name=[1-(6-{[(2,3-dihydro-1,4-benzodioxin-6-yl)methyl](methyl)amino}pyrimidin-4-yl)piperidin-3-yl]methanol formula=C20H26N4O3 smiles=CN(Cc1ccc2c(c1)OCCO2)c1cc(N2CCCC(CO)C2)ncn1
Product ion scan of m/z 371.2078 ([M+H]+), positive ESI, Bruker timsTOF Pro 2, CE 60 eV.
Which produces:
tall: 149.0600
medium: 77.0390,91.0548,105.0339,121.0655,123.0448,131.0496
short: 93.0704,103.0548,235.1559
